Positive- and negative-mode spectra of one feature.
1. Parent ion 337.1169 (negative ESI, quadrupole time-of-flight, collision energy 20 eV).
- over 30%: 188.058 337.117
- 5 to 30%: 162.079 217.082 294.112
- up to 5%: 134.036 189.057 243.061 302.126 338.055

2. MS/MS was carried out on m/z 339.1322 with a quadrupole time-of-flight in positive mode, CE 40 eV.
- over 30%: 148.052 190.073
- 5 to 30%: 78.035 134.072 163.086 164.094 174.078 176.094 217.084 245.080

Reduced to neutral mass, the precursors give 338.1242 from 337.1169 as [M-H]-, 338.1249 from 339.1322 as [M+H]+.
- what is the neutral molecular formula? C15H14N8O2
- Fragment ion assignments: from the [M-H]- precursor, 188.058 C8H6N5O-, 162.079 C7H8N5-
- Report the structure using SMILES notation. Cn1ccnc1-c1cc(NC(=O)Cn2nc3ccccn3c2=O)[nH]n1
- Identified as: N-[3-(1-methyl-1H-imidazol-2-yl)-1H-pyrazol-5-yl]-2-{3-oxo-2H,3H-[1,2,4]triazolo[4,3-a]pyridin-2-yl}acetamide
